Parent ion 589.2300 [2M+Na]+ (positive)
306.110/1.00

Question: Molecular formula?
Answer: C17H17NO3
Question: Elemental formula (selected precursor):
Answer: C34H34N2NaO6+
Question: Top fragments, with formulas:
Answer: 306.110 C17H17NNaO3+
Question: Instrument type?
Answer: Bruker timsTOF Pro 2
Question: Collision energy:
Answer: 40 eV
Question: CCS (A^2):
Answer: 234.1
